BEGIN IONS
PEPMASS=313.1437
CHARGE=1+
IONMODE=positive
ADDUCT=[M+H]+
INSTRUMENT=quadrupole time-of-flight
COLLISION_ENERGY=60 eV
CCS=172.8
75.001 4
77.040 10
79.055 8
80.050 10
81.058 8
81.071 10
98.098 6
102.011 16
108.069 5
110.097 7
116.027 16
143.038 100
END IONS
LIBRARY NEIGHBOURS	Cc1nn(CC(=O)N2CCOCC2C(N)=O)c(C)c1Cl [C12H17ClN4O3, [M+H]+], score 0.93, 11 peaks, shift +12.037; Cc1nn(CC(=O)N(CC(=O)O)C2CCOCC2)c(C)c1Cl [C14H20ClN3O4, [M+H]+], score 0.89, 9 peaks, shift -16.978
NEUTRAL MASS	312.1353
FORMULA	C14H21ClN4O2
PRECURSOR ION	C14H22ClN4O2+
GROUPS	amide; pyrazole; aryl chloride
SMILES	Cc1nn(CC(=O)NC2(C(N)=O)CCCCC2)c(C)c1Cl
